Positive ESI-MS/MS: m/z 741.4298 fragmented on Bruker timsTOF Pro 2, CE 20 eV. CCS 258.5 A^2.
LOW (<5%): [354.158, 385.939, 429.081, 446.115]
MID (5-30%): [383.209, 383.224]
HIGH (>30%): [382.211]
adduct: [2M+Na]+
formula: C20H29N3O3
precursor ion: C40H58N6NaO6+
fragments: 382.211 C20H29N3NaO3+
